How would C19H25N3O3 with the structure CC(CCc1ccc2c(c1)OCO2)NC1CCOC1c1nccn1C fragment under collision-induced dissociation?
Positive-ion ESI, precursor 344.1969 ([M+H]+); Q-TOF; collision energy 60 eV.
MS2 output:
Tall: 135.045 | Medium: 95.061,77.039,123.093,105.034 | Short: 119.086,79.055,109.077,123.056,91.055,151.088,121.077,107.061,83.061,97.077,113.072,84.081,150.103
Collision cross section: 174.9
